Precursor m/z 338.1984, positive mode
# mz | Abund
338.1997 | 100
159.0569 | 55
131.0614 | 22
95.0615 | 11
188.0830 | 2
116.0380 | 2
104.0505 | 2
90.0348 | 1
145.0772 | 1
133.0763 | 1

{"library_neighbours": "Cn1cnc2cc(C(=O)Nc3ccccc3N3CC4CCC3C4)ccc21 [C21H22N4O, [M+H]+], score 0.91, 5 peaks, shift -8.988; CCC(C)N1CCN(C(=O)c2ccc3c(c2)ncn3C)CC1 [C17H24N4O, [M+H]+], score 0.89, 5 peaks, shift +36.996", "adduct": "[M+H]+", "neutral_mass": "337.1903", "candidate_formulas": "C11H25ClFN9 (+1.7 ppm), C19H23N5O (+2.6 ppm), C11H27N7O3S (+4.5 ppm), C14H23F4N5 (+6.4 ppm), C16H27N5OS (-7.4 ppm); 22 CHNOPSFCl formulas within 10 ppm", "formula": "C19H23N5O", "fragments": "159.0569 C9H7N2O+, 131.0614 C8H7N2+, 95.0615 C5H7N2+", "smiles": "Cn1cc(C2CN(C(=O)c3ccc4c(c3)ncn4C)CC2(C)C)cn1", "instrument": "Bruker timsTOF Pro 2", "collision_energy": "stepped 20/40/60 eV", "ccs": "194.8"}
